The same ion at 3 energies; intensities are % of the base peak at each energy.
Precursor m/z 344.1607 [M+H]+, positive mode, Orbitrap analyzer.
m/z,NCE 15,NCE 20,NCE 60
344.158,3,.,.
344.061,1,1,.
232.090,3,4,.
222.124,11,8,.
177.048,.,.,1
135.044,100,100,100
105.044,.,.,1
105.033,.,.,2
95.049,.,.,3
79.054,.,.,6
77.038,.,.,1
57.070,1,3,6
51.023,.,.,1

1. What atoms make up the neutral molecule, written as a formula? C18H21N3O4
2. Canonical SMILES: C1Oc2ccc(CN3CC(c4nc(C(C)(C)C)no4)CC3=O)cc2O1
